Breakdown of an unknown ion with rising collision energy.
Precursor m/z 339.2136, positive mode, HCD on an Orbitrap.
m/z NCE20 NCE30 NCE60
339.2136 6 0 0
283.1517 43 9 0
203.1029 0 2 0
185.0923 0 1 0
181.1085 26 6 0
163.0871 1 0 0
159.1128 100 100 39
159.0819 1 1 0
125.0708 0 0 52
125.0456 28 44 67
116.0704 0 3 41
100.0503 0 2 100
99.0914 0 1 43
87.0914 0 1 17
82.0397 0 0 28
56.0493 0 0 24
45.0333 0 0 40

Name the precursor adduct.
[M+H]+
What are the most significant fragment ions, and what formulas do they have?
283.1517 C11H19N6O3+; 181.1085 C8H13N4O+; 159.1128 C7H15N2O2+; 125.0708 C6H9N2O+; 125.0456 C4H5N4O+; 116.0704 C5H10NO2+; 99.0914 C5H11N2+; 87.0914 C4H11N2+
Which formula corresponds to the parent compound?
C15H26N6O3
Elucidated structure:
COCC(=O)N1CCN(C(=O)NCc2ncnn2C(C)(C)C)CC1
